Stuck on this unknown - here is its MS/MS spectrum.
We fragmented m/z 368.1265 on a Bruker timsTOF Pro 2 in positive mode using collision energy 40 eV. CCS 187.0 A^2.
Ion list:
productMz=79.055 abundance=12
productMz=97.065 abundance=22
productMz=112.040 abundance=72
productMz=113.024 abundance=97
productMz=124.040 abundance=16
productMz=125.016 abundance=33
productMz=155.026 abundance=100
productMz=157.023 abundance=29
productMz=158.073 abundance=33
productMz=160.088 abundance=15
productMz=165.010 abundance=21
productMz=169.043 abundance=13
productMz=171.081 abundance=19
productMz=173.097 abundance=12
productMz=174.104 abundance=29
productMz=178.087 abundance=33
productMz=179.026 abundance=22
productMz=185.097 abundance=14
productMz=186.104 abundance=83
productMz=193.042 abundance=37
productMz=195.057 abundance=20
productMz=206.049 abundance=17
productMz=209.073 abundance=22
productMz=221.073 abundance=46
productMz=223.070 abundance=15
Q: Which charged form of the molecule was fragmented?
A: [M+H]+
Q: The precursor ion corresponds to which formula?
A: C18H23ClNO5+
Q: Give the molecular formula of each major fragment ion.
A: 155.026 C8H8ClO+; 113.024 C5H5O3+; 112.040 C5H6NO2+
Q: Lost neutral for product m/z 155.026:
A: C10H15NO4
Q: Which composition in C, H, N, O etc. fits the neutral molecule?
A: C18H22ClNO5
Q: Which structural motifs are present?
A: carboxylic acid, amide, methoxy, benzene ring, aryl chloride
Q: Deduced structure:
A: COc1ccc(Cl)cc1C1(CNC(=O)C2CC2C(=O)O)CCOCC1
